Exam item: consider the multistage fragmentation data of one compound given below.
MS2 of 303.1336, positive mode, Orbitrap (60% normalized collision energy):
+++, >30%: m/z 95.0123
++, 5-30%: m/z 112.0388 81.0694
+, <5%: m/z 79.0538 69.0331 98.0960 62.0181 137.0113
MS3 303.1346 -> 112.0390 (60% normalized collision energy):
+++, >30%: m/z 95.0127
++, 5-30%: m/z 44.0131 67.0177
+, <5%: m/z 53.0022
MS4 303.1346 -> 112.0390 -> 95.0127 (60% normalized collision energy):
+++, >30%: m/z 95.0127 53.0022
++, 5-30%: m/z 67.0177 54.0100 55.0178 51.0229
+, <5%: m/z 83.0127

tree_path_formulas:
C16H19N2O4+ -(C11H13NO2)-> C5H6NO2+ -(H3N)-> C5H3O2+
Adduct: [M+H]+
Formula: C16H18N2O4
Smiles: O=C(NC1CCCCC1NC(=O)c1ccco1)c1ccco1
